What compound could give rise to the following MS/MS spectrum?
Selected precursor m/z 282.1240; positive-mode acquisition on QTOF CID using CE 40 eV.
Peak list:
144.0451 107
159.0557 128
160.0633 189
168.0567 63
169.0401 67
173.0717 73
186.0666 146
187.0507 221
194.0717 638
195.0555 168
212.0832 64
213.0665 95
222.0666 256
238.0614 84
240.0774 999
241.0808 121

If [M+H]+ is correct, the neutral compound is 282.1240 - 1.0073 = 281.1167 Da.
Of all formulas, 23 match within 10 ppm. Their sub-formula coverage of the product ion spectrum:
C7H17FN7O2P +0.7 ppm, 96%
C16H15N3O2 +1.1 ppm, 96%
C9H12FN9O +6.5 ppm, 96%
Rather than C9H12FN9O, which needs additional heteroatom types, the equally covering C16H15N3O2 is selected (+1.1 ppm, RDBE 11).
Going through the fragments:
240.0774 C13H10N3O2+, loss of C3H6
222.0666 C13H8N3O+, loss of C3H8O
195.0555 C12H7N2O+, loss of C4H9NO
194.0717 C12H8N3+, loss of C4H8O2
187.0507 C10H7N2O2+, loss of C6H9N
160.0633 C9H8N2O+, loss of C7H8NO
159.0557 C9H7N2O+, loss of C7H9NO
Pieces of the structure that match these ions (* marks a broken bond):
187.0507 *C(=O)Nc1ccc2cc[nH]c(=O)c2c1
160.0633 *Nc1ccc2cc[nH]c(=O)c2c1
159.0557 *Nc1ccc2cc[nH]c(=O)c2c1
Correct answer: CC1CC(C#N)(C(=O)Nc2ccc3cc[nH]c(=O)c3c2)C1 with formula C16H15N3O2
